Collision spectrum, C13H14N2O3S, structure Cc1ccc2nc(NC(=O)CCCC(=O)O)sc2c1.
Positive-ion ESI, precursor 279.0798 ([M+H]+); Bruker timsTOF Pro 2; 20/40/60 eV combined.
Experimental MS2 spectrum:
strong (>30%): 165.049 [C8H9N2S+]
medium (5-30%): 87.044 [C4H7O2+] 123.027 138.038 150.025 [C7H6N2S+] 167.045 261.070 [C13H13N2O2S+] 279.080 [C13H15N2O3S+]
